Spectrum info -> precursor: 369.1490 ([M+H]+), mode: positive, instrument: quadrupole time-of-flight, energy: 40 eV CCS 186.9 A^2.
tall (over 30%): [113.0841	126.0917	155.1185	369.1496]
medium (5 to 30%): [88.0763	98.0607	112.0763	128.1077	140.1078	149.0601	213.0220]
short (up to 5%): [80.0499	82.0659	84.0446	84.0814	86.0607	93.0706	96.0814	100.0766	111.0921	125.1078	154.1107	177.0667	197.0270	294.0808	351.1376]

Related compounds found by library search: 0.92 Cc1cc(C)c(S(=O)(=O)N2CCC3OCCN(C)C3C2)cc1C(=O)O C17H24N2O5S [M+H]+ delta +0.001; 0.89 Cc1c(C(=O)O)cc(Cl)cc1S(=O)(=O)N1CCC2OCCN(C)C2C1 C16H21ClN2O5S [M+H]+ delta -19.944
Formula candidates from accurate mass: C17H24N2O5S (+3.1 ppm), C16H26ClFO6 (+4.2 ppm), C22H24O3S (-7.9 ppm); 95 CHNOPSFCl formulas within 10 ppm
From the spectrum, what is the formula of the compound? C17H24N2O5S
Hydrogen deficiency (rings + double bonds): 7
List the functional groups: carboxylic acid, tertiary amine, sulfonamide, benzene ring, piperidine, morpholine
Annotation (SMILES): Cc1cc(S(=O)(=O)N2CCC3OCCN(C)C3C2)cc(C(=O)O)c1C
